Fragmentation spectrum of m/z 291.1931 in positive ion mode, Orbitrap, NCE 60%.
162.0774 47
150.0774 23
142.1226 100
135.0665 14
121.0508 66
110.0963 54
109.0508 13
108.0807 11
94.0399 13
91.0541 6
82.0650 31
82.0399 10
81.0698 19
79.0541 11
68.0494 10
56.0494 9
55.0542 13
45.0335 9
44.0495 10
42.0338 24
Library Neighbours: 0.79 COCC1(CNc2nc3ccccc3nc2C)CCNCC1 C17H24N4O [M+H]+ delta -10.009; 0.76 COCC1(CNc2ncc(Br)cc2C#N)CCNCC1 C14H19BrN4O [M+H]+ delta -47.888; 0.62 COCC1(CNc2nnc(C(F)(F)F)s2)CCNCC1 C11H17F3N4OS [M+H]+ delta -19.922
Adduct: [M+H]+
Formula: C14H22N6O
Fragments: 162.0774 C7H8N5+, 142.1226 C8H16NO+, 121.0508 C5H5N4+, 110.0963 C7H12N+, 82.0650 C5H8N+
Smiles: COCC1(CNc2nccn3c(C)nnc23)CCNCC1
